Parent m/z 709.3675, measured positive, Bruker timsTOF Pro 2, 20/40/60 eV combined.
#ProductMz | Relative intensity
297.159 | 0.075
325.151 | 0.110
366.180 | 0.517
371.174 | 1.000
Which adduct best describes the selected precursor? [2M+Na]+. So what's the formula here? C19H25N3O3. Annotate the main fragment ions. 366.180 C19H25N3NaO3+; 297.159 C18H21N2O2+. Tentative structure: Cc1noc(C(C)C)c1NC(=O)N1CCC(c2ccc(OC)cc2)C1.
